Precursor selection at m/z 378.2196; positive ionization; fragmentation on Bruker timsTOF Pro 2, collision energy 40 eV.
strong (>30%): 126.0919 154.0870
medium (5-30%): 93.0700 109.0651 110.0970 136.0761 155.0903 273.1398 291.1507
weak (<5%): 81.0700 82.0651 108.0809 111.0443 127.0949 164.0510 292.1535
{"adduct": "[M+H]+", "neutral_mass": "377.2115", "candidate_formulas": "C15H31F4N3OS (-0.2 ppm), C20H28FN3O3 (+2.3 ppm), C14H30F3N3O5 (-3.8 ppm), C17H29F6NO (-8.0 ppm), C18H36NO3PS (-8.0 ppm); 43 CHNOPSFCl formulas within 10 ppm", "formula": "C20H28FN3O3", "fragments": "291.1507 C16H20FN2O2+; 273.1398 C16H18FN2O+; 136.0761 C8H10NO+; 126.0919 C7H12NO+; 110.0970 C7H12N+; 109.0651 C7H9O+; 108.0809 C7H10N+; 93.0700 C7H9+", "neutral_losses": "C4H9NO (morpholine) to 291.1507", "smiles": "O=C(NCC(c1ccc(F)cc1)N1CCOCC1)N1CCC2CCC(O)C21"}
